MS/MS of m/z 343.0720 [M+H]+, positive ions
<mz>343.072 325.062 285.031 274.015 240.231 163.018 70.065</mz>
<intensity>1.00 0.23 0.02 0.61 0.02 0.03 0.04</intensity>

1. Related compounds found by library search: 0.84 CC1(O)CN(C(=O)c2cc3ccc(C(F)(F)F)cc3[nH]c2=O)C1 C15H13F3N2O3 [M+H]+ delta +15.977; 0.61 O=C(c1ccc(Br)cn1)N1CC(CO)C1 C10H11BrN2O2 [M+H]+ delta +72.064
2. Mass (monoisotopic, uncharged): 342.0650
3. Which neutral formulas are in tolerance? C15H13F3N2O2S (-0.8 ppm), C11H12FN6O4P (+1.6 ppm), C10H16F6N2S2 (-3.5 ppm), C8H10F4N8OS (+3.7 ppm), C10H8F6N6O (-4.8 ppm); 58 CHNOPSFCl formulas within 5 ppm
4. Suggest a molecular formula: C15H13F3N2O2S
5. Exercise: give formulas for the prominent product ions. 325.062 C15H12F3N2OS+; 70.065 C4H8N+
6. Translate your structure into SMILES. CC1(O)CN(C(=O)c2nc(-c3cccc(C(F)(F)F)c3)cs2)C1
7. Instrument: Orbitrap ID-X
8. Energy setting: 20% (normalized)
